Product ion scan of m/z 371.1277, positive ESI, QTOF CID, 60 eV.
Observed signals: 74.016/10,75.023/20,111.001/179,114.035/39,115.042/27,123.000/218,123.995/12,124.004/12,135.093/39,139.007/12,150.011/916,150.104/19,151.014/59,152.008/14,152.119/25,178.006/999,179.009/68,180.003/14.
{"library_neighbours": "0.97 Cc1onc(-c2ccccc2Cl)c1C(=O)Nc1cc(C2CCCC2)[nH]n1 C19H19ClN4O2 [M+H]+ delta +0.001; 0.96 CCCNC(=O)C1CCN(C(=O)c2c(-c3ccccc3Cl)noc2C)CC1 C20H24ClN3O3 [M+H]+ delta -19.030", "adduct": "[M+H]+", "candidate_formulas": "C19H19ClN4O2 (+2.1 ppm), C11H23ClN6O4S (+3.8 ppm), C13H26N2O6S2 (-7.6 ppm), C12H18N8O4S (+8.8 ppm); 120 CHNOPSFCl formulas within 10 ppm", "formula": "C19H19ClN4O2", "smiles": "Cc1onc(-c2ccccc2Cl)c1C(=O)N1CCC(c2ncc[nH]2)CC1", "name": "1-[3-(2-chlorophenyl)-5-methyl-1,2-oxazole-4-carbonyl]-4-(1H-imidazol-2-yl)piperidine"}
